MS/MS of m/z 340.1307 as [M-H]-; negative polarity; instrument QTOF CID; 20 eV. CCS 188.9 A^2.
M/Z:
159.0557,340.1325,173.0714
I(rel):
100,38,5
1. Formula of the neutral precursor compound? C18H19N3O4
2. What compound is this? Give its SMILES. COC(=O)c1oc(CN(C)Cc2nc3ccccc3c(=O)[nH]2)cc1C
